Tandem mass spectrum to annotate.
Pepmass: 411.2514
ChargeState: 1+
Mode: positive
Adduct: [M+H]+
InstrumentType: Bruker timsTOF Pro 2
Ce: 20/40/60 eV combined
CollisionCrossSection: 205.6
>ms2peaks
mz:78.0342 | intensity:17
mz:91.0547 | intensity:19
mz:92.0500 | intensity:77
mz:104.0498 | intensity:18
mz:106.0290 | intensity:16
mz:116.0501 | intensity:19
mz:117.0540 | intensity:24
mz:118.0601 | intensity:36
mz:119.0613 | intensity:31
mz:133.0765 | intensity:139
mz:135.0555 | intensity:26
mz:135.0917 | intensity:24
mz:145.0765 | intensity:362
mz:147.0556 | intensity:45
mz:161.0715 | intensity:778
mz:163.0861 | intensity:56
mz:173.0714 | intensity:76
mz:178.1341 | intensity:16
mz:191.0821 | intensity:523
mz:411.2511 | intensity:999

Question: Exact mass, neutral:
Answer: 410.2430
Question: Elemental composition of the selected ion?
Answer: C22H31N6O2+
Question: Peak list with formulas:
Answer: 191.0821 C10H11N2O2+, 173.0714 C10H9N2O+, 161.0715 C9H9N2O+, 145.0765 C9H9N2+, 133.0765 C8H9N2+
Question: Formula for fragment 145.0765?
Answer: C9H9N2+
Question: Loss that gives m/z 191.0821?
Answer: C12H20N4
Question: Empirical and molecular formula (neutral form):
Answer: C22H30N6O2
Question: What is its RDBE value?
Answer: 11
Question: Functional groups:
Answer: amide; aniline nitrogen; pyridine; piperazine; morpholine; pyrimidine
Question: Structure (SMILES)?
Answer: Cc1cc(N2CCN(C(=O)c3cccnc3N3CCOCC3)CC2)nc(C(C)C)n1
Question: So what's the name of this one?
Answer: 4-(3-{4-[6-methyl-2-(propan-2-yl)pyrimidin-4-yl]piperazine-1-carbonyl}pyridin-2-yl)morpholine
